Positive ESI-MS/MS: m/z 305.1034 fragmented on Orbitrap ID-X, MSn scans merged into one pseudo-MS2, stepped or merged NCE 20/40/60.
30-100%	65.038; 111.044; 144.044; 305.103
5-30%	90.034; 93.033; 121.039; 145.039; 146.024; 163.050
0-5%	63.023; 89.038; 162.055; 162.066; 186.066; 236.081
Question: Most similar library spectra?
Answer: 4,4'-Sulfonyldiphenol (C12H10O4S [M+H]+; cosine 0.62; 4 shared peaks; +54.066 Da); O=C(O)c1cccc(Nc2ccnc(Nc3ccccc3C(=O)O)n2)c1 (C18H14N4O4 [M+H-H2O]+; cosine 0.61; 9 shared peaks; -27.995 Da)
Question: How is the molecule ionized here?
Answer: [M+H-H2O]+
Question: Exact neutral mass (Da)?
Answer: 322.1066
Question: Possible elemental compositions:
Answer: C17H14N4O3 (+0.3 ppm), C12H23ClF3O2P (-2.9 ppm), C12H15ClN8O (+3.0 ppm), C7H20F2N6O2S2 (+3.0 ppm), C14H15FN4O4 (-3.2 ppm); 31 CHNOPSFCl formulas within 5 ppm
Question: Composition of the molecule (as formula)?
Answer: C17H14N4O3
Question: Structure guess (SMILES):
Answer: O=C(O)c1ccccc1Nc1ccnc(Nc2cccc(O)c2)n1
Question: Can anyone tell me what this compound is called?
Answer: 4-anilinopyrimidine 8c
